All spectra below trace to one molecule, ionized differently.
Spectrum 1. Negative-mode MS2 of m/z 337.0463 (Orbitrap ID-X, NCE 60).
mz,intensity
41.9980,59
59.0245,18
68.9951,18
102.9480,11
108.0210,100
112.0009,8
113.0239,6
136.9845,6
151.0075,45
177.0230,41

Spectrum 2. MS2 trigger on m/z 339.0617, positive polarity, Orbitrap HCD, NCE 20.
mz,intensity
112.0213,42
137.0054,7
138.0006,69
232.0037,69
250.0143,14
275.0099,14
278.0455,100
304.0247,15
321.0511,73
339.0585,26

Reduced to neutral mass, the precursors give 338.0536 from 337.0463 as [M-H]-, 338.0544 from 339.0617 as [M+H]+.
formula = C12H13F3N2O4S
fragments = from the [M-H]- precursor, 136.9845 C4F3O2-; 68.9951 CF3-; 59.0245 CH3N2O-; 41.9980 CNO-
smiles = CCOC(=O)C1C(c2cccs2)NC(=O)NC1(O)C(F)(F)F
name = ethyl 4-hydroxy-2-oxo-6-(thiophen-2-yl)-4-(trifluoromethyl)hexahydropyrimidine-5-carboxylate
